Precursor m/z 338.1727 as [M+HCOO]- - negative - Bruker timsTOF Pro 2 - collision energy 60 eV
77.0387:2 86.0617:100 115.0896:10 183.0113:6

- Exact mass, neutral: 293.1739
- Which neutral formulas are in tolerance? C8H23N9OS (-0.4 ppm), C15H23N3O3 (+1.9 ppm), C13H25F2N3S (+2.6 ppm), C14H28ClNO3 (-4.3 ppm), C12H27N3O3S (-9.6 ppm); 13 CHNOPSFCl formulas within 10 ppm
- Elemental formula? C15H23N3O3
- Annotated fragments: 115.0896 C5H11N2O-, 86.0617 C4H8NO-
- m/z 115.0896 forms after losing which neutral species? C11H13NO4
- What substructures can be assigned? amide, methoxy, urea, benzene ring
- Translate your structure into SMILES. COCc1ccc(CNC(=O)NCC(C)(C)C(N)=O)cc1
